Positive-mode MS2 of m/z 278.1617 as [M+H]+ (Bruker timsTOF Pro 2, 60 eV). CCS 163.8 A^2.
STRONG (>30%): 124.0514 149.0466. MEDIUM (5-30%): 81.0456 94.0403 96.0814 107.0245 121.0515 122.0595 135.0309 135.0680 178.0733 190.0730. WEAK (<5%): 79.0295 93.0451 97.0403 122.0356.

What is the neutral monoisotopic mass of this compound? 277.1539. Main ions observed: 190.0730 C8H8N5O+, 178.0733 C7H8N5O+, 149.0466 C6H5N4O+, 135.0309 C5H3N4O+, 121.0515 C5H5N4+. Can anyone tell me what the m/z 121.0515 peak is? C5H5N4+. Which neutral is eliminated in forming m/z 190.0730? C5H12O. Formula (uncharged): C13H19N5O2. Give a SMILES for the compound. COCC1CCCN(c2nc3c(cnn3C)c(=O)[nH]2)C1.
